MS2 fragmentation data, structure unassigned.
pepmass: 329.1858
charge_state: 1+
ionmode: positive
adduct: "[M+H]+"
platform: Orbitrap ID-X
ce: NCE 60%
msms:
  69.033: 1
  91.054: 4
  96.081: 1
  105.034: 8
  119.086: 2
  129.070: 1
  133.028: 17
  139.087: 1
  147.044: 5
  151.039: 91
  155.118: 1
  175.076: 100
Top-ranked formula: C19H24N2O3. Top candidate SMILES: CC1(C)COc2c(C(=O)N3CCC4(CC3)CNC(=O)C4)cccc21.
